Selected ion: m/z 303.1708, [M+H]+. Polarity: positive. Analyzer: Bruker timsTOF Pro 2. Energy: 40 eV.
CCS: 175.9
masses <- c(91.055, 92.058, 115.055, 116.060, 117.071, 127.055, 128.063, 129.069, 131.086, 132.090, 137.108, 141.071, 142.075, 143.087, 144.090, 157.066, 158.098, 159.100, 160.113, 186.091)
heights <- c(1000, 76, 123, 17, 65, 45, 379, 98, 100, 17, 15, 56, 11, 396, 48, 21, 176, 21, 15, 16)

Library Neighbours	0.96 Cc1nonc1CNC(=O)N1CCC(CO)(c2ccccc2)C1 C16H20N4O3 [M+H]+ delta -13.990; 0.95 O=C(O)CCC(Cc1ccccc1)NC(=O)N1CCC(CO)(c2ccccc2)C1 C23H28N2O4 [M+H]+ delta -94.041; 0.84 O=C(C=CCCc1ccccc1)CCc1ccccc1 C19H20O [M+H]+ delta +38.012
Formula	C17H22N2O3
Fragments	158.098 C11H12N+; 143.087 C11H11+; 141.071 C11H9+; 131.086 C10H11+; 128.063 C10H8+; 117.071 C9H9+; 115.055 C9H7+; 91.055 C7H7+
Smiles	O=C(NC1C2COCC21)N1CCC(CO)(c2ccccc2)C1
Name	3-(hydroxymethyl)-N-[(1R,5S,6R)-3-oxabicyclo[3.1.0]hexan-6-yl]-3-phenylpyrrolidine-1-carboxamide
